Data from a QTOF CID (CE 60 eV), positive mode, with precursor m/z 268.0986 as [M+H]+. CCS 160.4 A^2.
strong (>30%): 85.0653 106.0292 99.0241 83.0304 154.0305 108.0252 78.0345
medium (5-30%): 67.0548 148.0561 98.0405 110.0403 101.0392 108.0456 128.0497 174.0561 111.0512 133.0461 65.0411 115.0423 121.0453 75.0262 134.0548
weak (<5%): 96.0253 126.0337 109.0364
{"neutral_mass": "267.0907", "precursor_ion": "C13H15FNO4+", "fragments": "154.0305 C7H5FNO2+, 148.0561 C9H7FN+, 110.0403 C6H5FN+, 108.0252 C6H3FN+, 106.0292 C6H4NO+, 85.0653 C5H9O+, 67.0548 C5H7+", "formula": "C13H14FNO4", "rdbe": "7", "groups": "carboxylic acid, amide, benzene ring, aryl fluoride", "smiles": "O=C(O)c1ccc(F)c(NC(=O)C2CCCCO2)c1", "name": "4-fluoro-3-(oxane-2-amido)benzoic acid"}
